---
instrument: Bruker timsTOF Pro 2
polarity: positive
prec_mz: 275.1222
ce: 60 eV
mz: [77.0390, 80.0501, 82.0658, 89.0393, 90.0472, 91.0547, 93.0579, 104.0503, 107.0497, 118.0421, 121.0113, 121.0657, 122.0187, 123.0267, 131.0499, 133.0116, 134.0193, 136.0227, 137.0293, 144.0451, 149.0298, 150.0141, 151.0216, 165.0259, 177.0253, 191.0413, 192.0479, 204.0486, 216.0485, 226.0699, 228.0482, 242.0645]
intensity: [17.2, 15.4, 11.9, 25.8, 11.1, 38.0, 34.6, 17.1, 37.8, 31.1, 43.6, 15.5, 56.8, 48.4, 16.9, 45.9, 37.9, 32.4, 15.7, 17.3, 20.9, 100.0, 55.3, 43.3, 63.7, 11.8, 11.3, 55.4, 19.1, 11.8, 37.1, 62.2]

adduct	[M+H]+
formula	C15H18N2OS
smiles	COc1ccccc1-c1csc(C2CCNCC2)n1
